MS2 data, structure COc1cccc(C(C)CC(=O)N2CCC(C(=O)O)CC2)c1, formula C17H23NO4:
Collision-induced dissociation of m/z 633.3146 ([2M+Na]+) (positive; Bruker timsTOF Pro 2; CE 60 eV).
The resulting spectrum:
strong (>30%): 151.0971 180.0991
medium (5-30%): 111.0673 122.0697 122.0718 129.0679 137.0824 139.1011 157.0617 328.1495
CCS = 237.0
